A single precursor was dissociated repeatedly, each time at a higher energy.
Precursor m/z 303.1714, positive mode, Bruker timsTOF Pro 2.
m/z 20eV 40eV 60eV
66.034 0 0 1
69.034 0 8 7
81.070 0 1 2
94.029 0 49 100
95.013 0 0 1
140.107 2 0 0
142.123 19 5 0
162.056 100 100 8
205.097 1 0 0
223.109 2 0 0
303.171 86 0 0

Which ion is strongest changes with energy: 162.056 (C9H8NO2+) at the low end, 94.029 (C5H4NO+) at the high end.
Question: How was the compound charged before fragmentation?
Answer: [M+H]+
Question: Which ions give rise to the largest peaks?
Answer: 162.056 C9H8NO2+; 142.123 C8H16NO+; 94.029 C5H4NO+
Question: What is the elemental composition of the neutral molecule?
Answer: C17H22N2O3
Question: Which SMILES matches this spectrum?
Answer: Cc1oc(-c2ccco2)nc1CN1CCOC2(CCCC2)C1
